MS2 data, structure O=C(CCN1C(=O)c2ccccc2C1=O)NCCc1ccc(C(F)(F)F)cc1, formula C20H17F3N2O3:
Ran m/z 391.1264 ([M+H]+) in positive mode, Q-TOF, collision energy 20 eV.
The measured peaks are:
202.0505 ... 999 = C11H8NO3+; 391.1273 ... 309 = C20H18F3N2O3+; 160.0397 ... 284 = C9H6NO2+; 190.0844 ... 71 = C9H11F3N+; 153.0514 ... 31 = C9H7F2+; 173.0573 ... 27 = C9H8F3+
Ion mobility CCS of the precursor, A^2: 184.6
